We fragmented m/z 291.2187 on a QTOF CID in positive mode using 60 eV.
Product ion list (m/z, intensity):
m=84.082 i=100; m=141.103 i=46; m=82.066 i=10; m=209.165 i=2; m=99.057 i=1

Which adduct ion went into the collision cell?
[M+H]+
Can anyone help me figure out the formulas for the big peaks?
141.103 C7H13N2O+; 84.082 C5H10N+; 82.066 C5H8N+
Going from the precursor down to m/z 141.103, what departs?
C9H14N2
Molecular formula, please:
C16H26N4O
Rings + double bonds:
6
Anyone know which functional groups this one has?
urea; pyrrolidine; imidazole
Canonical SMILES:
Cc1nccn1CC1CCCN1C(=O)N(C)C1CCCC1
